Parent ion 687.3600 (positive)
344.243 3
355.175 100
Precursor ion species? [2M+Na]+. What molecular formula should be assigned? C17H24N4O3. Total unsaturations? 8. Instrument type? Bruker timsTOF Pro 2. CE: 20 eV. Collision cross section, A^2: 264.4.
